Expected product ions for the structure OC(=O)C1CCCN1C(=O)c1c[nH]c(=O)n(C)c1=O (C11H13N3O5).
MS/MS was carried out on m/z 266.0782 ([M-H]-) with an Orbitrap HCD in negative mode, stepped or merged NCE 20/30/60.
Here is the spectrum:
- above 30% of base peak: 266.0773 [C11H12N3O5-], 222.0876 [C10H12N3O3-], 114.0555 [C5H8NO2-], 125.0350 [C5H5N2O2-]
- 5-30%: 41.9981 [CNO-], 55.0296
- below 5%: 248.0669 [C11H10N3O4-], 168.0408 [C6H6N3O3-]
